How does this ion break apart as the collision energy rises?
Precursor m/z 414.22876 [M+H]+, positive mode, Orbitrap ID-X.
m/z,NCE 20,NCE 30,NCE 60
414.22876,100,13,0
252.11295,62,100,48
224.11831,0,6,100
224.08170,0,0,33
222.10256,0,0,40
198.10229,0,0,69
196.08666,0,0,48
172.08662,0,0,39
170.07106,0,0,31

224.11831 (C14H14N3+) becomes the base peak at high energy, while 414.22876 (C25H28N5O+) holds that role at low energy.
{"formula": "C25H27N5O", "smiles": "O=C(c1cccc(-c2nccnc2N2CCCC2)c1)N1CCN(c2ccccc2)CC1", "name": "2-[3-(4-PHENYLPIPERAZINE-1-CARBONYL)PHENYL]-3-(PYRROLIDIN-1-YL)PYRAZINE"}
